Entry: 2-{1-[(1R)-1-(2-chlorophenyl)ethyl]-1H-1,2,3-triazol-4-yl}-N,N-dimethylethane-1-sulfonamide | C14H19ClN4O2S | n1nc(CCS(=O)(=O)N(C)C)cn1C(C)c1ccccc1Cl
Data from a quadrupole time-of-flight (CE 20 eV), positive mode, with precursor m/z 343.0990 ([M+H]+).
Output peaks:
160.018 100
139.032 86
205.076 84
298.042 41
343.100 14
103.055 3
CCS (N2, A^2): 177.7
